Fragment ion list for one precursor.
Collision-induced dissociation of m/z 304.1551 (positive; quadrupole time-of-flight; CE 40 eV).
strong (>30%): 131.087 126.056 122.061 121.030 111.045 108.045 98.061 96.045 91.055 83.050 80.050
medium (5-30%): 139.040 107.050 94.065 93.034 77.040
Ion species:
[M+H]+
Anyone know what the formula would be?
C17H21NO4
Name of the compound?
(1R,2S,3R)-5-(3-methyl-2-phenylazetidine-1-carbonyl)cyclohex-4-ene-1,2,3-triol
Structure, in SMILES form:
CC1CN(C(=O)C2=CC(O)C(O)C(O)C2)C1c1ccccc1
